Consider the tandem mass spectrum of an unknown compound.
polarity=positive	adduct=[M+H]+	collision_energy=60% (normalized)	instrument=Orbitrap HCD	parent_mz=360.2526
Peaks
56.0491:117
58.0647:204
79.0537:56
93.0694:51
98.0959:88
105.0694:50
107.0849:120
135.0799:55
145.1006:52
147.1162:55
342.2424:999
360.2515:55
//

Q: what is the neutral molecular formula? C22H33NO3
2D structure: C=C1C2CC3(C1O)C1CC4C5(C)CCC(O)C4(C1N(CC)C5)C3CC2O
Chemical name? 12-epi-Napelline
From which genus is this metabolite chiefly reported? Aconitum
